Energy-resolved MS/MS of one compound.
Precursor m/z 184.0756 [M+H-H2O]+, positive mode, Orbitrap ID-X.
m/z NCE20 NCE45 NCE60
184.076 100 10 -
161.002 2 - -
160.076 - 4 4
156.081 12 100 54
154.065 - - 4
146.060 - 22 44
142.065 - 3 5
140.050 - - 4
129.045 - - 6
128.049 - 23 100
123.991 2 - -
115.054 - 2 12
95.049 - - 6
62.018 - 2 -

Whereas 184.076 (C12H10NO+) is the most intense fragment under gentle conditions, 128.049 (C9H6N+) prevails under harsh ones.
1. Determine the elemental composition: C12H11NO2
2. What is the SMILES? O=C(O)CCc1ccc2ccccc2n1
3. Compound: 2-quinolinepropanoic acid
